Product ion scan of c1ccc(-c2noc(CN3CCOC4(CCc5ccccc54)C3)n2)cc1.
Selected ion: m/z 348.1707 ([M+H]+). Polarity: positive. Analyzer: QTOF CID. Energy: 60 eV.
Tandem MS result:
mass/charge: 117.0700, 127.0551, 128.0627, 129.0706, 131.0856, 143.0748, 156.0819, 158.0974
height: 10, 27, 80, 100, 8, 8, 14, 18
label: C9H9+, C10H7+, C10H8+, C10H9+, C10H11+, C10H9N+, C11H10N+, C11H12N+
CCS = 186.9
